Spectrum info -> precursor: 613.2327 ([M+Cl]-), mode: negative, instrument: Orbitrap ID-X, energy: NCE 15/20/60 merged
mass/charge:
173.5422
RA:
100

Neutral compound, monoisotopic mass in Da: 578.2628
Give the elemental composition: C32H38N2O8
